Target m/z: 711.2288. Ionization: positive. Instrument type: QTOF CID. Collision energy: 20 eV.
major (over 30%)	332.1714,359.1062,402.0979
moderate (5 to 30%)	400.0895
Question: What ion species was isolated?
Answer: [2M+Na]+
Question: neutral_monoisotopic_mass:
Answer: 344.1195
Question: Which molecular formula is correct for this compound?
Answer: C18H20N2O3S
